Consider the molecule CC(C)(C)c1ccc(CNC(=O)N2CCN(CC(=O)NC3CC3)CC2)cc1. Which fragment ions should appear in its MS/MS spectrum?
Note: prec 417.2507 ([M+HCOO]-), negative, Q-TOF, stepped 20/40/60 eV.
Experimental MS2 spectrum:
96.0469=11.3
125.0727=7.4
182.1305=41.4
182.9935=3.3
371.2459=100.0
Ion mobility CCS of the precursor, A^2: 211.0
